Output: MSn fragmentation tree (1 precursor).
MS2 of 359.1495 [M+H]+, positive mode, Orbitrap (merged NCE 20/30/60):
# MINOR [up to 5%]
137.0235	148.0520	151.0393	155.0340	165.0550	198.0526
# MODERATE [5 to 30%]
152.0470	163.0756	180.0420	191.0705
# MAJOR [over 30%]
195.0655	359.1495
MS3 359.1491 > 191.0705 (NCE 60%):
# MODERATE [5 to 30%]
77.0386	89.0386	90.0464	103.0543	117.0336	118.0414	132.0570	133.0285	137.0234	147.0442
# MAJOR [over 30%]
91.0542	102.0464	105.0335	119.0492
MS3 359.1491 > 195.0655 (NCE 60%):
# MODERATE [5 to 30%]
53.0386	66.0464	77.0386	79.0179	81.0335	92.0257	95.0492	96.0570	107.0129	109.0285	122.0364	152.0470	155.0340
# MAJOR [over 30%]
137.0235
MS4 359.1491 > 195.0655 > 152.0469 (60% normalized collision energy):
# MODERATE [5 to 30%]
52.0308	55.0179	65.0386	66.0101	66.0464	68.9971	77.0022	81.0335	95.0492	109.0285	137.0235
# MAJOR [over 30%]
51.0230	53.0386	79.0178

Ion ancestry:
C20H23O6+ -(C9H12O3)-> C11H11O3+
C20H23O6+ -(C10H12O2)-> C10H11O4+ -(C2H3O)-> C8H8O3+
Question: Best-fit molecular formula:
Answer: C20H22O6
Question: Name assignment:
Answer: 3,4,2',4',6'-PENTAMETHOXYCHALCONE
Question: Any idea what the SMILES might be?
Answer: COc1cc(OC)c(C(=O)C=Cc2ccc(OC)c(OC)c2)c(OC)c1
